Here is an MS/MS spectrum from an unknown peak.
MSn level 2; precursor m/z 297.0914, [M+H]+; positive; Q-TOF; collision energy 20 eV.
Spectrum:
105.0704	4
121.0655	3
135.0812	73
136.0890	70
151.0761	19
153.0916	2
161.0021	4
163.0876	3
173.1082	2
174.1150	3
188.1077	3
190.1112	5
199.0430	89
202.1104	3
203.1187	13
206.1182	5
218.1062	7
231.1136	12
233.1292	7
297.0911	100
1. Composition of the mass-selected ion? C13H17N2O4S+
2. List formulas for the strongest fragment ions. 199.0430 C9H11O3S+; 136.0890 C9H12O+; 135.0812 C9H11O+
3. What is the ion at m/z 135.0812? C9H11O+
4. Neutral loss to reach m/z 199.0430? C4H6N2O
5. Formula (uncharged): C13H16N2O4S
6. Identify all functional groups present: methoxy; aniline nitrogen; sulfonamide; benzene ring
7. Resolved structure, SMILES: COc1cc(C)c(S(=O)(=O)Nc2nocc2C)cc1C
